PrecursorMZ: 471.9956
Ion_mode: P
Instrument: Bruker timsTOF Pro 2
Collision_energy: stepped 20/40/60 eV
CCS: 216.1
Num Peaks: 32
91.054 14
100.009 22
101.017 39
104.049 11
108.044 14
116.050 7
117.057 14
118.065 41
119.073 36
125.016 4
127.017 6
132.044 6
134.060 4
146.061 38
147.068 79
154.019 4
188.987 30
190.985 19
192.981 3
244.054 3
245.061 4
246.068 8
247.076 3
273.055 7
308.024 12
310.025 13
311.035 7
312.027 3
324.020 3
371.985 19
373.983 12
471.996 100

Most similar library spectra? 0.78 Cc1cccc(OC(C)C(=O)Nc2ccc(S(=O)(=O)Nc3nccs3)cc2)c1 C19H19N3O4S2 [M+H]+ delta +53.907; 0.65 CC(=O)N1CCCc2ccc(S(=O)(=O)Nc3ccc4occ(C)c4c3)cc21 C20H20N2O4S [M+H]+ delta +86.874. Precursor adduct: [M+H]+. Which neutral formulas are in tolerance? C18H15Cl2N3O4S2 (+0.5 ppm), C16H6ClN9O5S (-3.8 ppm), C18H5F4NO10 (+7.1 ppm); 379 CHNOPSFCl formulas within 10 ppm. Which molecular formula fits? C18H15Cl2N3O4S2. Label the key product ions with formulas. 188.987 C8H7Cl2O+, 146.061 C9H8NO+, 119.073 C8H9N+, 118.065 C8H8N+, 101.017 C3H5N2S+. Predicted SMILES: CC(Oc1ccc(Cl)cc1Cl)C(=O)Nc1ccc(S(=O)(=O)Nc2nccs2)cc1.
